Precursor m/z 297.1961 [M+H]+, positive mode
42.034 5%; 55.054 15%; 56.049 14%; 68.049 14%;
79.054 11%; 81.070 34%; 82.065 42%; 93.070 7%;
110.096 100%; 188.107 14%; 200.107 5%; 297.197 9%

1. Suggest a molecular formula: C19H24N2O
2. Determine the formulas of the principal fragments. 110.096 C7H12N+, 82.065 C5H8N+, 81.070 C6H9+
3. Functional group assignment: lactam, tertiary amine, benzene ring, piperidine
4. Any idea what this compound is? Palonosetron
5. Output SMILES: O=C1c2cccc3c2C(CCC3)CN1C1CN2CCC1CC2
6. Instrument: Orbitrap ID-X
7. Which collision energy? NCE 60%
